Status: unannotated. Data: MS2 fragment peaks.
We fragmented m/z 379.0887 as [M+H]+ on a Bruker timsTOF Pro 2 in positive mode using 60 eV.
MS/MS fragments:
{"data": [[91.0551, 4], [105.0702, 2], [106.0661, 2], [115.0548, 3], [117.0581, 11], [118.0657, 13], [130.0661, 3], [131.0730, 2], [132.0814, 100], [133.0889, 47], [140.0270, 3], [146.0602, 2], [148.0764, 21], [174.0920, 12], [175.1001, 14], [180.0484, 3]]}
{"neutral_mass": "378.0805", "precursor_ion": "C18H20ClN2O3S+", "fragments": "174.0920 C11H12NO+; 148.0764 C9H10NO+; 133.0889 C9H11N+; 132.0814 C9H10N+; 118.0657 C8H8N+", "diagnostic_ions": "91.0551 = benzyl/tropylium", "formula": "C18H19ClN2O3S", "rdbe": "10", "groups": "amide, aniline nitrogen, sulfonamide, benzene ring, aryl chloride", "smiles": "CC(=O)N1CCCc2cc(S(=O)(=O)Nc3cccc(Cl)c3C)ccc21"}
